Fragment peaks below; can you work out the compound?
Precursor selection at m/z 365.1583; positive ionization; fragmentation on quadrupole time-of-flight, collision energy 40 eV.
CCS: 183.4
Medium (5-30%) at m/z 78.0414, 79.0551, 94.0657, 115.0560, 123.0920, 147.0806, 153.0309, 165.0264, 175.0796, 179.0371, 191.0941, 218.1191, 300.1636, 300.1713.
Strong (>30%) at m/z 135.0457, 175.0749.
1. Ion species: [M+Na]+
2. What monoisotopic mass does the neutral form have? 342.1692
3. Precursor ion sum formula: C18H22N4NaO3+
4. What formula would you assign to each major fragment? 218.1191 C13H16NO2+; 175.0749 C11H11O2+; 135.0457 C8H7O2+
5. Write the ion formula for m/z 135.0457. C8H7O2+
6. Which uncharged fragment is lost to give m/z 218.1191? C5H6N3NaO
7. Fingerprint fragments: 135.0457 = methylenedioxybenzyl or methoxybenzoyl
8. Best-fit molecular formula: C18H22N4O3
9. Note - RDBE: 10
10. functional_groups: amide, methoxy, benzene ring
11. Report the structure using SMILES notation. COc1cccc(C(=O)N2CCCN(c3nc(C4CC4)no3)CC2)c1
